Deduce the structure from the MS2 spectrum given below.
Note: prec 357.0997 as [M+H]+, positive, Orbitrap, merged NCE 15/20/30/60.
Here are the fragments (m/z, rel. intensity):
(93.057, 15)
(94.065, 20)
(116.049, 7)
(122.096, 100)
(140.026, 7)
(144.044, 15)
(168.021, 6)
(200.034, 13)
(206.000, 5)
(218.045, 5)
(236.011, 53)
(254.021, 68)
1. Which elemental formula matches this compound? C19H17ClN2O3
2. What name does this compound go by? Laquinimod
3. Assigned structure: CCN(C(=O)c1c(O)c2c(Cl)cccc2n(C)c1=O)c1ccccc1
